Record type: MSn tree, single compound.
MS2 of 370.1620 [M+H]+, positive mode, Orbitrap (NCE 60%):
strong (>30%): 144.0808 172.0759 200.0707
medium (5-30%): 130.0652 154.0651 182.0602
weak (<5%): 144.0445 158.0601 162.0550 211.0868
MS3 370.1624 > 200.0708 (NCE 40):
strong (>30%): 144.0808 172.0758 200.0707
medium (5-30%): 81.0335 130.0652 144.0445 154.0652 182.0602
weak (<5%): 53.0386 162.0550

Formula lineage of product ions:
C17H20N7O3+ -(C5H10N6O)-> C12H10NO2+
- State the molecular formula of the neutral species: C17H19N7O3
- Inferred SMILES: CC12CCC(=O)N1c1ccccc1C(=O)N2CC(=O)NCCn1ncnn1
